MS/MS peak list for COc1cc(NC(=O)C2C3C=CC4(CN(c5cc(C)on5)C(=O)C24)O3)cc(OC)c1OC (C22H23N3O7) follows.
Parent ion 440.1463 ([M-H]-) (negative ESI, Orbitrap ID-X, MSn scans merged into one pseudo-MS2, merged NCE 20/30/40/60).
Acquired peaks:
Large [above 30% of base peak]: [96.0325, 177.0660]
Medium [5-30%]: [82.0292, 231.0764]
Small [below 5%]: [44.9977, 81.0458, 84.0454, 107.0251, 109.0408, 152.0342, 167.0578, 213.0653, 440.1445]
